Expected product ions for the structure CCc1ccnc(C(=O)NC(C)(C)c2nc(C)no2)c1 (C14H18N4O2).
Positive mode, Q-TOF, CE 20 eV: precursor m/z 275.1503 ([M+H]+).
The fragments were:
mass = [106.0657,125.0719,133.0765,134.0606,151.0870,152.0813,191.1186,275.1512]
abundance = [0.11,0.04,0.05,0.16,0.16,0.03,1.00,0.11]
Ion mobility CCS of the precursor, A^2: 168.7
